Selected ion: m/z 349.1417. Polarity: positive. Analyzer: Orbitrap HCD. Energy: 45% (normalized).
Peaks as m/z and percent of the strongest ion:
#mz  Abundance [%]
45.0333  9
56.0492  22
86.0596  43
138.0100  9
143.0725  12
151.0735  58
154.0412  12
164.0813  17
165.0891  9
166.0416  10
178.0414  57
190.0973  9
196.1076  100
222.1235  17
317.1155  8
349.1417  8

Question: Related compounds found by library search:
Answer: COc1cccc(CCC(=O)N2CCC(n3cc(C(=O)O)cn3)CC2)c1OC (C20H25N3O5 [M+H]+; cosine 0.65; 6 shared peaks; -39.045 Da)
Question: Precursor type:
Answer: [M+H]+
Question: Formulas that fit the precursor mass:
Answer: C15H17FN6O3 (-0.6 ppm), C15H25FN2O2S2 (+0.8 ppm), C23H21FS (-1.1 ppm), C17H21ClN4O2 (-2.5 ppm); 44 CHNOPSFCl formulas within 5 ppm
Question: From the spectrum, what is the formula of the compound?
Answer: C17H21ClN4O2
Question: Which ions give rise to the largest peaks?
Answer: 222.1235 C11H16N3O2+; 196.1076 C9H14N3O2+; 178.0414 C10H9ClN+; 164.0813 C8H10N3O+; 56.0492 C3H6N+
Question: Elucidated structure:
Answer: COCc1nc(OC)cc(N2CCN(c3cccc(Cl)c3)CC2)n1
